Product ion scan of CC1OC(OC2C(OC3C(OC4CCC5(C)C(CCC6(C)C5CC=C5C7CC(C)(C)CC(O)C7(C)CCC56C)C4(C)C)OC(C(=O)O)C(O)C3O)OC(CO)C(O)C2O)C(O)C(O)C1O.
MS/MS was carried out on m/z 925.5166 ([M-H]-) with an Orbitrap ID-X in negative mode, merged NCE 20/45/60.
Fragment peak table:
59.0135: 81 "C2H3O2-"
71.0135: 100 "C3H3O2-"
73.0291: 30 "C3H5O2-"
75.0084: 39 "C2H3O3-"
85.0291: 71 "C4H5O2-"
87.0084: 22 "C3H3O3-"
89.0241: 42 "C3H5O3-"
95.0134: 22 "C5H3O2-"
99.0085: 44 "C4H3O3-"
101.0241: 74 "C4H5O3-"
113.0242: 67 "C5H5O3-"
115.0396: 40 "C5H7O3-"
119.0349: 17 "C4H7O4-"
131.0345: 33 "C5H7O4-"
143.0347: 53 "C6H7O4-"
161.0449: 20 "C6H9O5-"
163.0609: 19 "C6H11O5-"
205.0710: 30 "C8H13O6-"
